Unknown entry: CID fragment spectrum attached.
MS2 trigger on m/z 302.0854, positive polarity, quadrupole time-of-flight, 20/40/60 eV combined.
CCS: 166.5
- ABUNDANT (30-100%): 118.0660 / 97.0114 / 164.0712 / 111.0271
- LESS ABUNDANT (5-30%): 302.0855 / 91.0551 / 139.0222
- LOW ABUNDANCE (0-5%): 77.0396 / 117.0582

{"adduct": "[M+H]+", "formula": "C16H15NO3S", "smiles": "O=C(O)C1CN(C(=O)CCc2ccsc2)c2ccccc21"}
